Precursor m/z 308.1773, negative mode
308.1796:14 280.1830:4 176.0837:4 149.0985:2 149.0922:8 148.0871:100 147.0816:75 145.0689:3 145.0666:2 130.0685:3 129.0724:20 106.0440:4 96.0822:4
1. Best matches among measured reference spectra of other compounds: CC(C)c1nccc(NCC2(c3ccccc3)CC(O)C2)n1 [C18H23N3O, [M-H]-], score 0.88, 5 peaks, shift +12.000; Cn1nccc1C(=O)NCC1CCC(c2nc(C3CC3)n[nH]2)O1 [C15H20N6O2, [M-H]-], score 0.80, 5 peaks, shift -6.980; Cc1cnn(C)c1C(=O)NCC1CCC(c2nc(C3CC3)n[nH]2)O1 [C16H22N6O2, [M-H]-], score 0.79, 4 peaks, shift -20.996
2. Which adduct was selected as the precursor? [M-H]-
3. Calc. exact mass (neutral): 309.1841
4. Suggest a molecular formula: C19H23N3O
5. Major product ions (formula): 280.1830 C18H22N3-, 147.0816 C10H11O-, 130.0685 C9H8N-, 129.0724 C10H9-, 106.0440 C5H4N3-
6. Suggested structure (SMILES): Cc1cc(NCC2(c3ccccc3)CC(O)C2)nc(C2CC2)n1
7. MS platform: Bruker timsTOF Pro 2
8. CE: 20/40/60 eV combined
9. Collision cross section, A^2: 182.9
